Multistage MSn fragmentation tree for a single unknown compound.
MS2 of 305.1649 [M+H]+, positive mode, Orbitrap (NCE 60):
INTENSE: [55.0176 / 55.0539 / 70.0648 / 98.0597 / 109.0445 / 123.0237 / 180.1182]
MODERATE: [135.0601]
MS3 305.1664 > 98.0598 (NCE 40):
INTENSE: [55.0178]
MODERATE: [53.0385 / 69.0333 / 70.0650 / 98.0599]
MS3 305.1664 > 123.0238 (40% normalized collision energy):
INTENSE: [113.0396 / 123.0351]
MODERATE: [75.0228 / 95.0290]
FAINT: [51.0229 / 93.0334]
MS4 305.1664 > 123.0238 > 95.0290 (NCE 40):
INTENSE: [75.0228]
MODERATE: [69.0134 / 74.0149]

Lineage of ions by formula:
C17H22FN2O2+ -(C12H14FNO)-> C5H8NO+
{"formula": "C17H21FN2O2", "smiles": "O=C1CC(C(=O)N2CCC(Cc3ccc(F)cc3)C2)CCN1"}
